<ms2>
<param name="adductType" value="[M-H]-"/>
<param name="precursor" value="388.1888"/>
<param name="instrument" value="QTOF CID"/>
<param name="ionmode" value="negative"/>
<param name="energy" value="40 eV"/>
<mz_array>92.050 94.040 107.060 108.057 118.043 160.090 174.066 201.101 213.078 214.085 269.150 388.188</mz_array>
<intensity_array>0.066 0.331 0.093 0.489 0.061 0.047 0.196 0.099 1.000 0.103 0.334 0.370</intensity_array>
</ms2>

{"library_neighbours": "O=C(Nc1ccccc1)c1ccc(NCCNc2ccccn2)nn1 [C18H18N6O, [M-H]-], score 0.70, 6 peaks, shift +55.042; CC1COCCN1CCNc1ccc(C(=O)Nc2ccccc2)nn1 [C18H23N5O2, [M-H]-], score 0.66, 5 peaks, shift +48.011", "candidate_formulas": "C21H23N7O (-0.9 ppm), C19H33FNO2PS (+1.8 ppm), C10H28FN9O4S (-2.1 ppm), C20H36ClNS2 (-4.4 ppm); 73 CHNOPSFCl formulas within 10 ppm", "formula": "C21H23N7O", "smiles": "Cc1ccc(N2CCCC(Nc3ccc(C(=O)Nc4ccccc4)nn3)C2)nn1"}
